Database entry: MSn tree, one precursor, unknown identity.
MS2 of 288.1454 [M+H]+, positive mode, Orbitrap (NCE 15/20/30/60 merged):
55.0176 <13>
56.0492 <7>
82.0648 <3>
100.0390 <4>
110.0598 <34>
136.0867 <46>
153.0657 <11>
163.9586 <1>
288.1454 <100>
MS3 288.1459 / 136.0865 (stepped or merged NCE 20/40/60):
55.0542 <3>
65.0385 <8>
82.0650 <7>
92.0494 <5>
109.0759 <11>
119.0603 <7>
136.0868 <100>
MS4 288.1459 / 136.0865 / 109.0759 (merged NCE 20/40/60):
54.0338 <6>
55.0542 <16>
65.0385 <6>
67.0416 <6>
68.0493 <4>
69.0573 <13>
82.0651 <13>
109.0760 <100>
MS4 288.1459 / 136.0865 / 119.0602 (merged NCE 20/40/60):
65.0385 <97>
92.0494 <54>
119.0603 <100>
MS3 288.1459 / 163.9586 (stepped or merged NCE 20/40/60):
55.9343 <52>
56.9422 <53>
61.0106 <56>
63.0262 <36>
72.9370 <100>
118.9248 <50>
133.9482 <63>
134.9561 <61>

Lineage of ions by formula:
C14H18N5O2+, minus C7H8N2O2 gives C7H10N3+, minus CHN gives C6H9N2+
C14H18N5O2+, minus C7H8N2O2 gives C7H10N3+, minus H3N gives C7H7N2+
FORMULA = C14H17N5O2
SMILES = CCn1cc(CNc2ncnc3c2CCC3)c(=O)[nH]c1=O
NAME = 5-[({5H,6H,7H-cyclopenta[d]pyrimidin-4-yl}amino)methyl]-1-ethyl-1,2,3,4-tetrahydropyrimidine-2,4-dione
